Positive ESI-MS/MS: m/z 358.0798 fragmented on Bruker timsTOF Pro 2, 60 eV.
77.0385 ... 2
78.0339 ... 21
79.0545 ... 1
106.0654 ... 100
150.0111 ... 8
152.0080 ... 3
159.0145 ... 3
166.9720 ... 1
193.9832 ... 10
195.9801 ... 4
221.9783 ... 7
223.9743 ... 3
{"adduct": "[M+H]+", "formula": "C18H16ClN3OS", "diagnostic_ions": "77.0385 = phenyl", "smiles": "CN(CCc1ccccn1)C(=O)c1csc(-c2ccc(Cl)cc2)n1", "name": "2-(4-chlorophenyl)-N-methyl-N-[2-(pyridin-2-yl)ethyl]-1,3-thiazole-4-carboxamide"}
